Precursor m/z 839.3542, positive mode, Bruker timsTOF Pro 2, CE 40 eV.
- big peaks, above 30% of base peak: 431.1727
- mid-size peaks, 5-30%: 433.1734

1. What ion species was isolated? [2M+Na]+
2. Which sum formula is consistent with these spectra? C19H28N4O4S
